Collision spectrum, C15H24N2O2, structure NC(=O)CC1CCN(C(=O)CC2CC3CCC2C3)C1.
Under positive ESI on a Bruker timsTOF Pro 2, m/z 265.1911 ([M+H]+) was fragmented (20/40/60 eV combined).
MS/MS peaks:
+++, 30-100%: m/z 112.076 [C6H10NO+] 129.103 [C6H13N2O+] 265.191 [C15H25N2O2+]
++, 5-30%: m/z 95.086 [C7H11+] 109.102 [C8H13+]
+, 0-5%: m/z 68.050 [C4H6N+]
CCS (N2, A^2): 163.4
